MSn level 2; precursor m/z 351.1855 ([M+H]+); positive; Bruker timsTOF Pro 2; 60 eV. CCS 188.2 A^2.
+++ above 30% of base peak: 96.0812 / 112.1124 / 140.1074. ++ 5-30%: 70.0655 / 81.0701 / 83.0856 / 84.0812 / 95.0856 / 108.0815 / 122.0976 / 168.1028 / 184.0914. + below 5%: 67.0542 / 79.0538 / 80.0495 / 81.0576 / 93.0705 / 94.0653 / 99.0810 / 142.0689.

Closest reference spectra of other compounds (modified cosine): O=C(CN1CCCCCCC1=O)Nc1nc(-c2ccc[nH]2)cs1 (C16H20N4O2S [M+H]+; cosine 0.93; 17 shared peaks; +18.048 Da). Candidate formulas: C17H23F5N2 (+0.2 ppm), C17H26N4O2S (+1.6 ppm), C17H23FN4O3 (+8.0 ppm); 45 CHNOPSFCl formulas within 10 ppm. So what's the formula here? C17H26N4O2S. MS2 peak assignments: 140.1074 C8H14NO+; 112.1124 C7H14N+; 96.0812 C6H10N+. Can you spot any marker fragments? 84.0812 = tetrahydropyridinium (piperidine type). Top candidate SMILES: O=C(CN1CCCCCCC1=O)Nc1ncc(C2CCNCC2)s1.
